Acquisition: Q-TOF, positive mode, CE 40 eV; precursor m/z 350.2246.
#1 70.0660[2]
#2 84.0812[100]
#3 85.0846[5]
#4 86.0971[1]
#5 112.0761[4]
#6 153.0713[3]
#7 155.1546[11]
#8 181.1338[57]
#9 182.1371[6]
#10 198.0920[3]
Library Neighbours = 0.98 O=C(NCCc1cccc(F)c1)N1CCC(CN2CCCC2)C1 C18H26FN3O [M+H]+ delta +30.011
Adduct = [M+H]+
Neutral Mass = 349.2166
Formula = C19H28FN3O2
Smiles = COc1cc(CCNC(=O)N2CCC(CN3CCCC3)C2)ccc1F
Name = N-[2-(4-fluoro-3-methoxyphenyl)ethyl]-3-[(pyrrolidin-1-yl)methyl]pyrrolidine-1-carboxamide
